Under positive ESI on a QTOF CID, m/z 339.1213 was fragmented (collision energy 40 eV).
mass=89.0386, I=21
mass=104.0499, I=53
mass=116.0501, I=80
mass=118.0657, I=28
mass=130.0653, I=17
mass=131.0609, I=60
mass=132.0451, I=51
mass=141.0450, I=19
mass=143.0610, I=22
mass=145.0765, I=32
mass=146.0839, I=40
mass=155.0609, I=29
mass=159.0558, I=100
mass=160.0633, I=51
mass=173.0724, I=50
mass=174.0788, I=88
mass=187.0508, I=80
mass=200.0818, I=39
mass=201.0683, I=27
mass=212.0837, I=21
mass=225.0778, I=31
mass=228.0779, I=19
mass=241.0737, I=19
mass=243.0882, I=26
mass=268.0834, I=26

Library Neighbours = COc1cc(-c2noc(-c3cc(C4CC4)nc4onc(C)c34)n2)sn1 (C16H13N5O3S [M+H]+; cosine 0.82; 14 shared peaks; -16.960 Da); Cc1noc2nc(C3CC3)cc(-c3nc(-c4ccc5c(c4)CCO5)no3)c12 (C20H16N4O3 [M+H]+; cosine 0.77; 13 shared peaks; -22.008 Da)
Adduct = [M+H]+
Candidate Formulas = C15H22Cl2F2N2 (+3.6 ppm), C16H14N6O3 (+3.8 ppm), C14H16F2N6S (+4.4 ppm), C11H20FN4O5P (-4.5 ppm); 77 CHNOPSFCl formulas within 10 ppm
Formula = C16H14N6O3
Smiles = Cc1nc(Cc2noc(-c3cc(C4CC4)nc4onc(C)c34)n2)no1
